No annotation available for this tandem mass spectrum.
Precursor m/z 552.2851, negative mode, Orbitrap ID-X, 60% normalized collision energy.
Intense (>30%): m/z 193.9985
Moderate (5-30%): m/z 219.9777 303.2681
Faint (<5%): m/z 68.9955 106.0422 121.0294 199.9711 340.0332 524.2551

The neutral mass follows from [M-H]- as 552.2851 + 1.0073 = 553.2924 Da.
At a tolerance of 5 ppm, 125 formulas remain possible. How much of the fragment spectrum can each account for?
C28H48N3O2PS2 -0.3 ppm, 99%
C26H44Cl2F3N5 -0.4 ppm, 98%
C29H48ClN3OS2 -0.6 ppm, 99%
C30H43F3NO3P -1.6 ppm, 99%
C31H43ClF3NO2 -1.9 ppm, 99%
C31H43ClF3NO2 and C28H48N3O2PS2 tie on the fragments. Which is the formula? C31H43ClF3NO2 (-1.9 ppm, RDBE 9).
Explained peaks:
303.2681 C21H35O-, loss of C10H7ClF3NO
219.9777 C8H2ClF3NO-, loss of C23H40O
199.9711 C8HClF2NO-, loss of C23H41FO
193.9985 C7H4ClF3N-, loss of C24H38O2
Fragment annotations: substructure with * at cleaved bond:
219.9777 *C(=O)Nc1ccc(Cl)c(C(F)(F)F)c1
193.9985 *Nc1ccc(Cl)c(C(F)(F)F)c1
State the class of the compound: Benzenoids > Benzene and substituted derivatives > Anilides
Best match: CTPB (C31H43ClF3NO2), SMILES CCCCCCCCCCCCCCCc1cccc(OCC)c1C(=O)Nc1ccc(Cl)c(C(F)(F)F)c1
